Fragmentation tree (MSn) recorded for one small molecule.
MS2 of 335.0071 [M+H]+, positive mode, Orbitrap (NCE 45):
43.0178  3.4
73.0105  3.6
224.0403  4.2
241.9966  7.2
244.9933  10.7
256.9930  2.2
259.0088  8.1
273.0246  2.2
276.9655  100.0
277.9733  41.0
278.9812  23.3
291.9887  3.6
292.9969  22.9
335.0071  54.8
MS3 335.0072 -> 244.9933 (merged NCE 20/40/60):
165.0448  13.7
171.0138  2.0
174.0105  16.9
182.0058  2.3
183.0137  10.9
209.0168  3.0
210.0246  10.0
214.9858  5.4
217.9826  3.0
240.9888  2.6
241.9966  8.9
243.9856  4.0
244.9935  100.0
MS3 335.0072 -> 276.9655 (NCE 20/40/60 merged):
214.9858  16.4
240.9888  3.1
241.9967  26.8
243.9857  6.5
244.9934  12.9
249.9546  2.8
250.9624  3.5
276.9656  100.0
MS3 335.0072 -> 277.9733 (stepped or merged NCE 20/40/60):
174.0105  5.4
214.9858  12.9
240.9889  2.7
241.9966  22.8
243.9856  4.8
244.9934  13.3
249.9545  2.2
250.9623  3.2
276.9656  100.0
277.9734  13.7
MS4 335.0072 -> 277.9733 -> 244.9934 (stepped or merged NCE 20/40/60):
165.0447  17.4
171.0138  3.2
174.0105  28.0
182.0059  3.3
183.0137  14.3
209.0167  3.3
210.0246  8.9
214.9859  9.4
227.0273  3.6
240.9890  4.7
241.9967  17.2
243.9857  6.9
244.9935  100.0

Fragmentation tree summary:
C15H12ClN2OS2+ -(C3H6OS)-> C12H6ClN2S+
C15H12ClN2OS2+ -(C3H6O)-> C12H6ClN2S2+
formula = C15H11ClN2OS2
smiles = c12ncnc(SCC(C)=O)c1c(-c1ccc(Cl)cc1)cs2
